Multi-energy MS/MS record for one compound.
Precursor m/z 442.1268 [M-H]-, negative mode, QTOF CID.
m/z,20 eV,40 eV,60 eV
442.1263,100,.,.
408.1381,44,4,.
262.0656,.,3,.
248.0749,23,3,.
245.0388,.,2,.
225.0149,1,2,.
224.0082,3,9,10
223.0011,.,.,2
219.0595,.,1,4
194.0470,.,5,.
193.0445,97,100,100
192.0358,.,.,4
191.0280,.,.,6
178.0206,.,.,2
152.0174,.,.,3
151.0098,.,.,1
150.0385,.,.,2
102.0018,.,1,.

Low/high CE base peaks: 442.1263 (C22H24N3O3S2-) / 193.0445 (C9H9N2OS-).
Question: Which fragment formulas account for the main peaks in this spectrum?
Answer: 248.0749 C13H14NO2S-; 193.0445 C9H9N2OS-
Question: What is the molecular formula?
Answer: C22H25N3O3S2
Question: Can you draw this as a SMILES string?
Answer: Cc1sc2nc(CSC(C)C(=O)NC3(CO)Cc4ccccc4C3)[nH]c(=O)c2c1C
